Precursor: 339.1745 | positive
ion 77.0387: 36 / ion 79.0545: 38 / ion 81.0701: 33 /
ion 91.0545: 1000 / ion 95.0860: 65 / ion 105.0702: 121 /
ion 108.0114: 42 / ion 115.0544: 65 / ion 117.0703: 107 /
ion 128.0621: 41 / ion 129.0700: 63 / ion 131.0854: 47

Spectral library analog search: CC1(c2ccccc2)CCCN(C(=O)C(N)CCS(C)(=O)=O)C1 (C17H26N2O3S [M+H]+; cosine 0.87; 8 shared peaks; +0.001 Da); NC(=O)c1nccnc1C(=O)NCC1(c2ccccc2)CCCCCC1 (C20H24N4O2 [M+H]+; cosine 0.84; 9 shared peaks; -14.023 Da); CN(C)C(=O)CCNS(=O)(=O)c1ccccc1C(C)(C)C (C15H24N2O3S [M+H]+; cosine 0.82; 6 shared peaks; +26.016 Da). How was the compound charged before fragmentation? [M+H]+. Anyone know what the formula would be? C17H26N2O3S. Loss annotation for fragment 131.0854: C7H16N2O3S. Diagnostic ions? 91.0545 = benzyl/tropylium, 77.0387 = phenyl. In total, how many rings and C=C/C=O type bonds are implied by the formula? 6. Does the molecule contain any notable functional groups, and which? amide, sulfonamide, benzene ring. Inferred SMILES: CN(C)S(=O)(=O)CC(=O)NCC1CCC(c2ccccc2)CC1. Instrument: Bruker timsTOF Pro 2. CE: 60 eV. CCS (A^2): 191.0.
